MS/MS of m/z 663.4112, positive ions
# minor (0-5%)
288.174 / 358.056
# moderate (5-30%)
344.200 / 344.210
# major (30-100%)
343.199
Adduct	[2M+Na]+
Neutral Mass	320.2100
Formula	C18H28N2O3
Instrument	Bruker timsTOF Pro 2
Collision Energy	40 eV
Ccs	247.5
